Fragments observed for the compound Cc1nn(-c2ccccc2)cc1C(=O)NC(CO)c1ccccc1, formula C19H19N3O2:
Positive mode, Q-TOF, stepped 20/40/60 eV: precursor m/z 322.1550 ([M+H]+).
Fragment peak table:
77.040:6.1
103.055:12.3
116.050:5.3
144.046:7.5
159.093:8.4
185.072:100.0
202.098:10.0
322.156:31.1
Collision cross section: 184.4
